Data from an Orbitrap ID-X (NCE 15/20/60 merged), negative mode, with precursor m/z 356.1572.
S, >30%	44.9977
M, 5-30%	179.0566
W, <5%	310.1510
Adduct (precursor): [M+HCOO]-
Empirical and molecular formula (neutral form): C13H21N5O4
Propose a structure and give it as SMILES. CN(CCO)CC(O)Cn1cnc2c1c(=O)n(C)c(=O)n2C
Which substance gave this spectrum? Xanthinol
